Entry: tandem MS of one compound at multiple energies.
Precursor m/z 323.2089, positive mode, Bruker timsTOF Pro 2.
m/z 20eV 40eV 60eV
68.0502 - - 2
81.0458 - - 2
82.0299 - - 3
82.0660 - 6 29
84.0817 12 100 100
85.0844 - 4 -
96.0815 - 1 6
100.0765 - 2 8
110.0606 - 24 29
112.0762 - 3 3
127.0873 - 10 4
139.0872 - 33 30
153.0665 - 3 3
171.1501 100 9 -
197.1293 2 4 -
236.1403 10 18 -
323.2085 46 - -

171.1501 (C9H19N2O+) is most intense at low collision energy but is overtaken by 84.0817 (C5H10N+) at high collision energy.
1. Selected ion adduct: [M+H]+
2. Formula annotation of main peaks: 236.1403 C12H18N3O2+; 171.1501 C9H19N2O+; 139.0872 C7H11N2O+; 110.0606 C6H8NO+; 84.0817 C5H10N+; 82.0660 C5H8N+
3. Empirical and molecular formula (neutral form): C16H26N4O3
4. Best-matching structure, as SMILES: CCc1cc(CNC(=O)N2CCCC2CN2CCOCC2)on1
